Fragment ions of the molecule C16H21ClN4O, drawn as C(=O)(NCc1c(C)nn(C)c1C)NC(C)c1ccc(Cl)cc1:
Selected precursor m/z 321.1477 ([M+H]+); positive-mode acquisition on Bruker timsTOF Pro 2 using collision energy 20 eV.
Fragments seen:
111.0924 53
123.0924 74
166.0985 18
321.1480 100
